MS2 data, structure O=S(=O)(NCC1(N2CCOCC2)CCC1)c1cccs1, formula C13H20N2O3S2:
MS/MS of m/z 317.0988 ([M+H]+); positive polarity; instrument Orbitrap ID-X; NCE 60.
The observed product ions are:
146.9565[100] [C4H3O2S2+] 98.9895[61] 88.0752[38] [C4H10NO+] 67.0539[13] [C5H7+] 126.0909[11] [C7H12NO+] 82.9946[10] [C4H3S+] 70.0647[7] [C4H8N+] 55.0176[7] [C3H3O+] 82.0647[6] [C5H8N+] 44.9792[5] 111.0008[5] 70.9946[5] 100.0753[4] [C5H10NO+] 55.0540[3] [C4H7+] 154.1223[3] [C9H16NO+] 90.9667[2]
